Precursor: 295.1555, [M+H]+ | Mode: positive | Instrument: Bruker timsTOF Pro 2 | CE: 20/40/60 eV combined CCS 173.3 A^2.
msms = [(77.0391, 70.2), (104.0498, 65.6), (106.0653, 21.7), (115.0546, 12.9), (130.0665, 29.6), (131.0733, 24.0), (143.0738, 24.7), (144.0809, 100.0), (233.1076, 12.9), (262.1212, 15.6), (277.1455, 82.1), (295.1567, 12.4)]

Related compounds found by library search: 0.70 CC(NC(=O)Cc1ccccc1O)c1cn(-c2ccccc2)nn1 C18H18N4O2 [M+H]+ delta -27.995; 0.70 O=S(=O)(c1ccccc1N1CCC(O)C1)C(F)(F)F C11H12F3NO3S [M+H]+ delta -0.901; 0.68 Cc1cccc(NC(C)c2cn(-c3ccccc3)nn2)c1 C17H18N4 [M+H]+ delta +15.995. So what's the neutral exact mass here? 294.1481. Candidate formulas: C17H18N4O (+0.6 ppm), C13H26O5S (-6.4 ppm), C11H20F2N4O3 (-7.2 ppm), C12H24FN2O3P (-9.0 ppm); 21 CHNOPSFCl formulas within 10 ppm. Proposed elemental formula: C17H18N4O. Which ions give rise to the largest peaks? 277.1455 C17H17N4+, 131.0733 C9H9N+, 130.0665 C9H8N+, 104.0498 C7H6N+, 77.0391 C6H5+. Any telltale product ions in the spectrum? 77.0391 = phenyl. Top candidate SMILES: CC(Nc1cccc(CO)c1)c1cn(-c2ccccc2)nn1.
